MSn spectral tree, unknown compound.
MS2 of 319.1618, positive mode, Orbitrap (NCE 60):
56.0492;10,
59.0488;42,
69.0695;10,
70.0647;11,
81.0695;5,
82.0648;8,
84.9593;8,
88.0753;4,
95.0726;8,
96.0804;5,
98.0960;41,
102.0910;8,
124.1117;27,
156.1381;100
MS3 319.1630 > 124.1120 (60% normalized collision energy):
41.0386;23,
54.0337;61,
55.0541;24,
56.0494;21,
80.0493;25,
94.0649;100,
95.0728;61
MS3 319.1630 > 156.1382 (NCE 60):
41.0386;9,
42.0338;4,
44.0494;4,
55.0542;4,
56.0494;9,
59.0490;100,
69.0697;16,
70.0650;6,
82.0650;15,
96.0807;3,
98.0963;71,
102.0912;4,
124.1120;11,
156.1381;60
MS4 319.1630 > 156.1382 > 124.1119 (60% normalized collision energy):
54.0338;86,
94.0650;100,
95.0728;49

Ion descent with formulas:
C15H22F3N2O2+ -(C7H8F3NO2)-> C8H14N+
C15H22F3N2O2+ -(C6H4F3NO)-> C9H18NO+ -(CH4O)-> C8H14N+
{"adduct": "[M+H]+", "formula": "C15H21F3N2O2", "name": "2-{[1-(2-methoxyethyl)piperidin-4-yl]methoxy}-6-(trifluoromethyl)pyridine", "smiles": "COCCN1CCC(COc2cccc(C(F)(F)F)n2)CC1"}
